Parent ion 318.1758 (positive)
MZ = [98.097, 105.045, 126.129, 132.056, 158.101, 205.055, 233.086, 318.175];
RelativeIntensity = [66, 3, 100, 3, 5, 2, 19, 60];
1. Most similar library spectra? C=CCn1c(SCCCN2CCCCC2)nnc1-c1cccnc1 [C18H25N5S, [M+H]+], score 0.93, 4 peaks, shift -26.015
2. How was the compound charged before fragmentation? [M+H]+
3. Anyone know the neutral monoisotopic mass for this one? 317.1674
4. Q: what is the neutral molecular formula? C16H23N5S
5. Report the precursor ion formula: C16H24N5S+
6. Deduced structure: Cn1c(SCCCN2CCCCC2)nnc1-c1cccnc1
7. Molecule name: 3-(4-methyl-5-{[3-(piperidin-1-yl)propyl]sulfanyl}-4H-1,2,4-triazol-3-yl)pyridine
8. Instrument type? Bruker timsTOF Pro 2
9. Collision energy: stepped 20/40/60 eV
10. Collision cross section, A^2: 178.0
